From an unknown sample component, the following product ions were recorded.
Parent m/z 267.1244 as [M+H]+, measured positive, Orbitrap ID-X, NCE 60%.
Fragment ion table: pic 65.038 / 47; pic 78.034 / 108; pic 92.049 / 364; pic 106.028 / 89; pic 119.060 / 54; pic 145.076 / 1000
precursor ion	C15H15N4O+
fragments	145.076 C9H9N2+, 119.060 C7H7N2+, 106.028 C6H4NO+, 78.034 C5H4N+
formula	C15H14N4O
rdbe	11
name	N-[1-(1H-benzimidazol-2-yl)ethyl]pyridine-3-carboxamide
smiles	CC(NC(=O)c1cccnc1)c1nc2ccccc2[nH]1
